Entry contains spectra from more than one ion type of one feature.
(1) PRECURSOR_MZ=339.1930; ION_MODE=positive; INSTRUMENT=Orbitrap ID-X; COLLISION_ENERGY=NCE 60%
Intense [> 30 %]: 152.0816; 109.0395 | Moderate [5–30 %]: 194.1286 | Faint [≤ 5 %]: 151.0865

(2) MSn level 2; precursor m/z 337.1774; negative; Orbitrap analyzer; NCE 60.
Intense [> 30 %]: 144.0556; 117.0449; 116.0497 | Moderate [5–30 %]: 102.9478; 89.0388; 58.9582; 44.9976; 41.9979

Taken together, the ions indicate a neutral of 338.1857 from 339.1930 as [M+H]+, 338.1847 from 337.1774 as [M-H]-.
Neutral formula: C18H22N6O. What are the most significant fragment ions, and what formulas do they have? from the [M-H]- precursor, 144.0556 C8H6N3-; 117.0449 C7H5N2-; 41.9979 CNO-. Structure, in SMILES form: Cc1c(C(=O)NCCn2cc(-c3ccccc3)nn2)cnn1C(C)C.
